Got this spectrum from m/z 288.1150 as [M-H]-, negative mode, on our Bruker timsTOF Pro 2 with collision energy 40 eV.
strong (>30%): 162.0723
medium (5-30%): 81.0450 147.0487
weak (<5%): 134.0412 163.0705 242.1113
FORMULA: C15H16FN3O2
SMILES: N1(Cc2nccn2C)CC(C(=O)O)Cc2cc(F)ccc21
NAME: 6-fluoro-1-[(1-methyl-1H-imidazol-2-yl)methyl]-1,2,3,4-tetrahydroquinoline-3-carboxylic acid
